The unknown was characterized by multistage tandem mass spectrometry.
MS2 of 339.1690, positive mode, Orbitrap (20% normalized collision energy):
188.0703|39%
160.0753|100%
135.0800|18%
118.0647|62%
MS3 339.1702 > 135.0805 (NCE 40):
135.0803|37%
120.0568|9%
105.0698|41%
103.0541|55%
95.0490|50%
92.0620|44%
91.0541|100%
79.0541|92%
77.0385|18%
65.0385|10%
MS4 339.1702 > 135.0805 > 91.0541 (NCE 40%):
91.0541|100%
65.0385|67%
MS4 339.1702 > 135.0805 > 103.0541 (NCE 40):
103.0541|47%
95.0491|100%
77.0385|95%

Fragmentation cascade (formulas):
C20H23N2O3+ -(C11H12N2O2)-> C9H11O+ -(C2H4O)-> C7H7+
C20H23N2O3+ -(C11H12N2O2)-> C9H11O+ -(CH4O)-> C8H7+
- In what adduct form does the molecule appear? [M+H]+
- Formula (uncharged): C20H22N2O3
- Best-matching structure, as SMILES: COc1cc(C)cc(CNC(=O)C2Cc3ccccc3N2C(C)=O)c1
